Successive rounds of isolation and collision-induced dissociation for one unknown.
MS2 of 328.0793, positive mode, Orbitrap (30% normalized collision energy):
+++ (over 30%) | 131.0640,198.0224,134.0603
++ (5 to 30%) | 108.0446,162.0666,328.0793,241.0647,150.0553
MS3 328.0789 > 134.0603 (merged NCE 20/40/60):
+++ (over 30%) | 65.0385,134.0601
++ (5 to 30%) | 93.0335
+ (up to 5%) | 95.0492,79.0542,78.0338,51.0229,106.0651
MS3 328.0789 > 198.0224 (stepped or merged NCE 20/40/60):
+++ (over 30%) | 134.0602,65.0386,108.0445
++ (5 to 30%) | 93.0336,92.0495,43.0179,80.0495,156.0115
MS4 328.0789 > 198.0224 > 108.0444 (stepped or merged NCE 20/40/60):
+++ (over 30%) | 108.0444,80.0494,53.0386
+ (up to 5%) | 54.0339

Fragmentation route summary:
C13H18N3O3S2+ -(C5H10N2O2S2)-> C8H8NO+
C13H18N3O3S2+ -(C5H10N2S)-> C8H8NO3S+
Question: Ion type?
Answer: [M+H]+
Question: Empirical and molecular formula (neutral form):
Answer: C13H17N3O3S2
Question: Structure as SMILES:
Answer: CCSC1=NCCN1S(=O)(=O)c1ccc(NC(C)=O)cc1
